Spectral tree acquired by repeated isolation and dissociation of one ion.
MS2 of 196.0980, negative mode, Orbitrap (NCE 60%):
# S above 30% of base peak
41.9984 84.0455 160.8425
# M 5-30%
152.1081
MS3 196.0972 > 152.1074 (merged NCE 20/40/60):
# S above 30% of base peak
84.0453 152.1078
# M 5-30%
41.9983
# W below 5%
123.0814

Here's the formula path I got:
C10H14NO3- -(CO2)-> C9H14NO-
How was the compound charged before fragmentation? [M-H]-. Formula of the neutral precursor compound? C10H15NO3. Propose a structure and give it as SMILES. O=C(O)C1CCCN(C(=O)C2CC2)C1.
